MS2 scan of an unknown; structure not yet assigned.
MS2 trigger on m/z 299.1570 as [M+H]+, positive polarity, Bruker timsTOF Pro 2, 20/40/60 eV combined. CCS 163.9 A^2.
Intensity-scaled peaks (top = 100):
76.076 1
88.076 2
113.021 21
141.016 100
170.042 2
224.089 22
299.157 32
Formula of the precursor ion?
C15H21F2N2O2+
Label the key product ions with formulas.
224.089 C12H12F2NO+; 141.016 C7H3F2O+; 113.021 C6H3F2+
Which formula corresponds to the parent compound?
C15H20F2N2O2
2D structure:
NCCCOC1CCN(C(=O)c2ccc(F)cc2F)CC1
